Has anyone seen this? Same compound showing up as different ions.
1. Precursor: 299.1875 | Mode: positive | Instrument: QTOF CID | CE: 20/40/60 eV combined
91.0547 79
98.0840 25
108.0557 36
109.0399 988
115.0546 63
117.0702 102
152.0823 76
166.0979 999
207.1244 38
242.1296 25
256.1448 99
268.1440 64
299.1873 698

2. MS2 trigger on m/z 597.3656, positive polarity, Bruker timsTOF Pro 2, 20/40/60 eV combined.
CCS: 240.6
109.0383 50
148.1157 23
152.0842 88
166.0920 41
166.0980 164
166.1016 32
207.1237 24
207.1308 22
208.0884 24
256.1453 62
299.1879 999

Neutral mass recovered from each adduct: 298.1802 from 299.1875 as [M+H]+; 298.1792 from 597.3656 as [2M+H]+.
- Elemental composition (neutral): C17H22N4O
- Annotate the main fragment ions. from the [2M+H]+ precursor, 299.1879 C17H23N4O+; 256.1453 C15H18N3O+; 166.0980 C8H12N3O+; 109.0383 C5H5N2O+
- Elucidated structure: Cc1cc(C(=O)N2CCN(C)C(Cc3ccccc3)C2)n[nH]1
